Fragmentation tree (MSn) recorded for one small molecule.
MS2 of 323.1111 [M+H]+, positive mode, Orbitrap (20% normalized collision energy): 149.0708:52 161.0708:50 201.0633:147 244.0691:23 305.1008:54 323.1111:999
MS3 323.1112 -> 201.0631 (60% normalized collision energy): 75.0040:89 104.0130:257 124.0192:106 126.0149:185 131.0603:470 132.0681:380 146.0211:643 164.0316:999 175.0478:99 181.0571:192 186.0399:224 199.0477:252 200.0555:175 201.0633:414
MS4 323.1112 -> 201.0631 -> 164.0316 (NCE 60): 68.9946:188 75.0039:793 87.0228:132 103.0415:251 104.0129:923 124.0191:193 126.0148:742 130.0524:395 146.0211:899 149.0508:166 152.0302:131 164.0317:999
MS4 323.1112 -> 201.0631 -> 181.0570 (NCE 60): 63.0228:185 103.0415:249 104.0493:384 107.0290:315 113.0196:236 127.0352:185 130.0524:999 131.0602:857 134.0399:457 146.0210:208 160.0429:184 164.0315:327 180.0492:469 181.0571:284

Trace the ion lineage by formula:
C15H14F3N4O+ -(C6H6N2O)-> C9H8F3N2+ -(FH4N)-> C9H4F2N+
C15H14F3N4O+ -(C6H6N2O)-> C9H8F3N2+ -(FH)-> C9H7F2N2+
Formula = C15H13F3N4O
Smiles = O=C(NC1CN(c2cc(C(F)(F)F)ccn2)C1)c1ccccn1
